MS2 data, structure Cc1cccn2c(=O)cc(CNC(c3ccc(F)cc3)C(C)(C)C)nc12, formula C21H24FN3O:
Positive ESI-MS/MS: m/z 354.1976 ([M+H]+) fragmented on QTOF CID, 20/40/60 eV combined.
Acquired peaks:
Major [above 30% of base peak]: 109.0457 [C7H6F+] / 123.0612 [C8H8F+] / 165.1081 [C11H14F+] / 190.0982 [C10H12N3O+]
Moderate [5-30%]: 103.0552 / 161.0720 [C9H9N2O+] / 173.0715 [C10H9N2O+] / 354.1987 [C21H25FN3O+]
Minor [below 5%]: 77.0398 / 83.0302 / 145.0768
